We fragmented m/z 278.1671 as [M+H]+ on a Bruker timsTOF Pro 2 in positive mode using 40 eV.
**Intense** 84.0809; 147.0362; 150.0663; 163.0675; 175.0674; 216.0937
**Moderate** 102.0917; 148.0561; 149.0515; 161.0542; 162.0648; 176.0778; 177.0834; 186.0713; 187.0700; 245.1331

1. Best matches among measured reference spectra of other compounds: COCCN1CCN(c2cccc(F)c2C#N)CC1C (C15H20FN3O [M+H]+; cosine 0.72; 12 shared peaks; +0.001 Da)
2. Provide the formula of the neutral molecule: C15H20FN3O
3. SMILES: CC(O)CN1CCN(c2cccc(F)c2C#N)CC1C
